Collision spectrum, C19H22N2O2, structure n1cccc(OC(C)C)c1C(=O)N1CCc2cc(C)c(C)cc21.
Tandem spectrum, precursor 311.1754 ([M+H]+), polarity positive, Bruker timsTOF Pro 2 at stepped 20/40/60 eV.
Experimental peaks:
(94.0296 49) [C5H4NO+] (122.0247 19) [C6H4NO2+] (122.0612 7) [C7H8NO+] (133.0895 17) [C9H11N+] (146.0614 12) [C9H8NO+] (146.0975 7) [C10H12N+] (148.1131 100) [C10H14N+] (164.0716 13) [C9H10NO2+] (269.1292 85) [C16H17N2O2+] (311.1765 24) [C19H23N2O2+]
